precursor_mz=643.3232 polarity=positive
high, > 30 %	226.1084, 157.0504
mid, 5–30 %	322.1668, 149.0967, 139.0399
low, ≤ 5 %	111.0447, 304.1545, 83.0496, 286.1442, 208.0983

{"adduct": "[2M+H]+", "neutral_mass": "321.1576", "formula": "C17H23NO5", "fragments": "322.1668 C17H24NO5+, 226.1084 C11H16NO4+, 157.0504 C7H9O4+, 149.0967 C10H13O+, 139.0399 C7H7O3+", "smiles": "CCc1ccc(C2CCCN2C(=O)C2=CC(O)C(O)C(O)C2)o1", "instrument": "Bruker timsTOF Pro 2", "collision_energy": "40 eV", "ccs": "243.8"}
